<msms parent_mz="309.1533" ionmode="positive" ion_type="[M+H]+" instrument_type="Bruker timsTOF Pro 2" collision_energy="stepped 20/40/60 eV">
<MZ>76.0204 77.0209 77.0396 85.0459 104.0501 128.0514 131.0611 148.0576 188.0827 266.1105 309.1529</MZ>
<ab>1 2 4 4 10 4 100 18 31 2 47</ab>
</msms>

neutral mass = 308.1449
candidate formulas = C10H24N6OS2 (+2.3 ppm), C15H18F2N4O (+3.8 ppm), C14H28O3S2 (-6.4 ppm); 28 CHNOPSFCl formulas within 10 ppm
formula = C15H18F2N4O
fragments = 188.0827 C10H10N3O+, 148.0576 C6H8F2NO+, 131.0611 C5H8FN2O+, 128.0514 C6H7FNO+, 85.0459 C5H6F+
smiles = CN(Cc1nc2ccccc2[nH]1)C(=O)N1CCC(F)(F)CC1
